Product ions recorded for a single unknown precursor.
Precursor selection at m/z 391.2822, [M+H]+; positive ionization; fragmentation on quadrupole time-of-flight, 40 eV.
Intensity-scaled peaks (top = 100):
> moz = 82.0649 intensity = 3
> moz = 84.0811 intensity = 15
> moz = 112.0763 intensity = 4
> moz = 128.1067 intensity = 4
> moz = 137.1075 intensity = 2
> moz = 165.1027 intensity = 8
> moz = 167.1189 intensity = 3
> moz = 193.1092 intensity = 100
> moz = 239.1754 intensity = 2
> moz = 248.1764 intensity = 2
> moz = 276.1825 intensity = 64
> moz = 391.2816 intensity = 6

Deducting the [M+H]+ adduct from the precursor gives 391.2822 - 1.0073 = 390.2749 Da.
Within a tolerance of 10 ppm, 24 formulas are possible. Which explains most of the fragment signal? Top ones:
C20H34N6O2 +1.5 ppm, 100%
C15H35ClN10 +3.7 ppm, 99%
C18H33F3N6 +7.8 ppm, 99%
m/z 167.1189 -> C9H15N2O+ (from C20H34N6O2); no match within C15H35ClN10.
The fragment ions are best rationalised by C20H34N6O2 (delta +1.5 ppm, RDBE 7).
Taking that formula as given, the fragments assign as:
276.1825 C14H22N5O+, loss of C6H13NO
193.1092 C9H13N4O+, loss of C11H22N2O
165.1027 C9H13N2O+, loss of C11H22N4O
128.1067 C7H14NO+, loss of C13H21N5O
112.0763 C6H10NO+, loss of C14H25N5O
84.0811 C5H10N+, loss of C15H25N5O2; tetrahydropyridinium (piperidine type)
82.0649 C5H8N+, loss of C15H27N5O2
Solution: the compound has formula C20H34N6O2 and SMILES Cc1c(C(=O)N2CCCC2CN2CC(C)OC(C)C2)nnn1C1CCNCC1.
